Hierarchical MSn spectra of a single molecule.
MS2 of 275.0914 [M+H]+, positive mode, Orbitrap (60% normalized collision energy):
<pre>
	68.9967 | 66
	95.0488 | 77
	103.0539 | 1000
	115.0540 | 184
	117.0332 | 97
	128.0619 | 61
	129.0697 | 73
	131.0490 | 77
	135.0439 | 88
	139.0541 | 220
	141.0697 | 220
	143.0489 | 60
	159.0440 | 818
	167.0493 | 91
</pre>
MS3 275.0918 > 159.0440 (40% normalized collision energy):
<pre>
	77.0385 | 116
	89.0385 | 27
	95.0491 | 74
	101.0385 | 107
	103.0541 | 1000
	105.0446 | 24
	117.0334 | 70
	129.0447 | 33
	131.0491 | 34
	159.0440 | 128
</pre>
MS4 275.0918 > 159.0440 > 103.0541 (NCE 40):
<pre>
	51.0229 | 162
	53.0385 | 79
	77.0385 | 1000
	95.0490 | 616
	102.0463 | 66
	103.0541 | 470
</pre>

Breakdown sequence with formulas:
C15H15O5+ -(C5H8O3)-> C10H7O2+ -(C2O2)-> C8H7+
Composition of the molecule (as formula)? C15H14O5. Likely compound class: Phenylpropanoids and polyketides > Kavalactones. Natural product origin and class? Shikimates and Phenylpropanoids / Styrylpyrones. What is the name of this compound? Methysticin. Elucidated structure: C1(C=Cc2ccc3c(c2)OCO3)CC(OC)=CC(=O)O1. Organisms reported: Piper methysticum, Piper majusculum, Piper peltatum and others.
